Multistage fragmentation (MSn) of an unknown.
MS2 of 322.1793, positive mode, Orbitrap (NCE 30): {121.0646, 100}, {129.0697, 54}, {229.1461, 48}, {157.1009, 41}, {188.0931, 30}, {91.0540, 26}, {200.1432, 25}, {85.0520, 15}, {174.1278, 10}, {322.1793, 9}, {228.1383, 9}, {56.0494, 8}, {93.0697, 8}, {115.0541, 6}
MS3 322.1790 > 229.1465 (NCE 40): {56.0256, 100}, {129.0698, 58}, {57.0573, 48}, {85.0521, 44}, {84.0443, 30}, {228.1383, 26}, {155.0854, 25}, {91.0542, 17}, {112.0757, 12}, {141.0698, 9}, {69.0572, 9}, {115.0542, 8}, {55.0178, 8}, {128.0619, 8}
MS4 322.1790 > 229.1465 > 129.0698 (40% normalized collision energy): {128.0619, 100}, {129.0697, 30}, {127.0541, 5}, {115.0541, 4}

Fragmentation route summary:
C21H24NO2+ -(C6H5O)-> C15H19NO+ -(C5H10NO)-> C10H9+
ADDUCT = [M+H]+
FORMULA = C21H23NO2
SMILES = CC(Oc1ccccc1)C(=O)N1CC2(CC(c3ccccc3)C2)C1
